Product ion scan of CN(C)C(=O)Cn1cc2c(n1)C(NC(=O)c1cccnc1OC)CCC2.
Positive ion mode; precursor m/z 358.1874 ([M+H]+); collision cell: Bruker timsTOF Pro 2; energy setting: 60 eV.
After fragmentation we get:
#1 (133.0765, 1.00) [C8H9N2+]
#2 (79.0541, 0.19)
#3 (106.0655, 0.19) [C7H8N+]
#4 (86.0602, 0.12) [C4H8NO+]
#5 (131.0610, 0.12) [C8H7N2+]
#6 (77.0387, 0.08)
#7 (135.0926, 0.08) [C8H11N2+]
#8 (118.0529, 0.08) [C7H6N2+]
#9 (206.1293, 0.07) [C11H16N3O+]
#10 (119.0605, 0.06) [C7H7N2+]
#11 (136.0396, 0.04) [C7H6NO2+]
#12 (104.0498, 0.03) [C7H6N+]
#13 (103.0546, 0.03)
#14 (161.0719, 0.03) [C9H9N2O+]
#15 (72.0441, 0.03) [C3H6NO+]
#16 (93.0571, 0.02) [C6H7N+]
CCS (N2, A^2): 187.7
